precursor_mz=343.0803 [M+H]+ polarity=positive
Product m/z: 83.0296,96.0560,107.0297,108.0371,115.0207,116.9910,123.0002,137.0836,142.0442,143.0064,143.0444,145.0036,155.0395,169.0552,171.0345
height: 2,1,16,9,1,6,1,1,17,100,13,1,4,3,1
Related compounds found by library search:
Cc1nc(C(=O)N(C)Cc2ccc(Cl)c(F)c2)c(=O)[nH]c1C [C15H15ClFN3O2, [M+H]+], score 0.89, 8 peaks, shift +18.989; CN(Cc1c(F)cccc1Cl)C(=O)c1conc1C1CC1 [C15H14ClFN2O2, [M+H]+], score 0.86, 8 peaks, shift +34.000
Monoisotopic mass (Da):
342.0717
So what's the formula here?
C14H16ClFN4OS
Report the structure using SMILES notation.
c1(Cl)cccc(F)c1CSc1nnc(N2CCOCC2)n1C
Instrument:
Bruker timsTOF Pro 2
Which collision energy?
60 eV
CCS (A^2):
172.5
